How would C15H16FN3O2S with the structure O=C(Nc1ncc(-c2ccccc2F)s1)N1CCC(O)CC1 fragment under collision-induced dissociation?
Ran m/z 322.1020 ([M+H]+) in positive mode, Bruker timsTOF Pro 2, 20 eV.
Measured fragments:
Large (over 30%): 221.018 [C10H6FN2OS+] 322.103 [C15H17FN3O2S+] 102.092 [C5H12NO+]
Medium (5 to 30%): 128.071 [C6H10NO2+] 84.081 [C5H10N+] 195.039 [C9H8FN2S+]
Ion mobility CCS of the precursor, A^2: 176.9
